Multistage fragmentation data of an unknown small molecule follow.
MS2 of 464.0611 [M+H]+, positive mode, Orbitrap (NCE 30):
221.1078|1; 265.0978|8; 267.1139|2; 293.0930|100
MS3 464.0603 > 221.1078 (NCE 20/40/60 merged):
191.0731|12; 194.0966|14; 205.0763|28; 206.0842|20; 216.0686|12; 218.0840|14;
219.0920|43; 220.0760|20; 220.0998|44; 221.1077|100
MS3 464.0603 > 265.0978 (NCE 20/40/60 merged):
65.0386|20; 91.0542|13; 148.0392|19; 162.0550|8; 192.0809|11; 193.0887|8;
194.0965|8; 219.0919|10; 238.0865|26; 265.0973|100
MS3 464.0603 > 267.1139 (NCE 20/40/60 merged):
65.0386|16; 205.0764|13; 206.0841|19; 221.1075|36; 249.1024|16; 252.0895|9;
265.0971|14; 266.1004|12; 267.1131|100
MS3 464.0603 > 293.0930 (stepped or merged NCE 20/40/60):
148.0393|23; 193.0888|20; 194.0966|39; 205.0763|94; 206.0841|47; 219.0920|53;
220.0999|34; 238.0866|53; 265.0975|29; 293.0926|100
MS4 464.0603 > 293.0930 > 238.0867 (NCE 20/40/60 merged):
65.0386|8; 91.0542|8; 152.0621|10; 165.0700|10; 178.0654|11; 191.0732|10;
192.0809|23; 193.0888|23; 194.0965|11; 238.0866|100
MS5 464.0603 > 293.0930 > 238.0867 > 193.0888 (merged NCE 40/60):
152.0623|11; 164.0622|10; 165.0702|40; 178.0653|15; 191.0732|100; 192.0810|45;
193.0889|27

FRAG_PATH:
C23H19BrN3O3+ -(C8H6BrNO3)-> C15H13N2+
C23H19BrN3O3+ -(C7H6BrNO)-> C16H13N2O2+
C23H19BrN3O3+ -(C7H4BrNO)-> C16H15N2O2+
C23H19BrN3O3+ -(C6H6BrN)-> C17H13N2O3+ -(C2HNO)-> C15H12NO2+ -(CHO2)-> C14H11N+
- Neutral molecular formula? C23H18BrN3O3
- What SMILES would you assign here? Cc1cc(C=C(C#N)C(=O)Nc2cccc(Br)c2)c(C)n1-c1ccc(C(=O)O)cc1
